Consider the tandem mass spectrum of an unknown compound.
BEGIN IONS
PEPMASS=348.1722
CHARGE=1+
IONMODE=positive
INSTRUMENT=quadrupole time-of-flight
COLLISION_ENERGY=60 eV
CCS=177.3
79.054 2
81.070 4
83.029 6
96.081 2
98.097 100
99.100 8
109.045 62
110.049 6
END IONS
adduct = [M+H]+
formula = C18H22FN3O3
smiles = COCc1nc(C2CCCCCN2C(=O)Cc2ccccc2F)no1
